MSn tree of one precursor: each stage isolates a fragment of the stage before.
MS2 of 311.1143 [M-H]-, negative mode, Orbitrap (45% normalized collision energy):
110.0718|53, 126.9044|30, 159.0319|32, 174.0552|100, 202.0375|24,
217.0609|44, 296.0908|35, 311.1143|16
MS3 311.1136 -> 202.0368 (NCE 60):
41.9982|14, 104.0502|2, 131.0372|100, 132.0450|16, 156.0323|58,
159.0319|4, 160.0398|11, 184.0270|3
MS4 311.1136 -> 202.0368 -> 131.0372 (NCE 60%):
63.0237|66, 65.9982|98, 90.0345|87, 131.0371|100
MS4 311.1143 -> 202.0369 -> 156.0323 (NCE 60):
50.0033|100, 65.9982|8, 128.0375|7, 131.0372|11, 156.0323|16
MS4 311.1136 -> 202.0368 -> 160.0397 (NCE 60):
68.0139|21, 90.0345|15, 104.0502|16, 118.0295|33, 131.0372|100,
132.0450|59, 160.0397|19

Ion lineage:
C16H15N4O3- -(C6H9N2)-> C10H6N2O3- -(C2HNO2)-> C8H5NO-
C16H15N4O3- -(C6H9N2)-> C10H6N2O3- -(CH2O2)-> C9H4N2O-
C16H15N4O3- -(C6H9N2)-> C10H6N2O3- -(CNO)-> C9H6NO2-
Q: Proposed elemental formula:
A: C16H16N4O3
Q: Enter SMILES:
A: c1(=O)c(C(=O)NCCc2cnc[nH]2)c[nH]c2cc(OC)ccc12
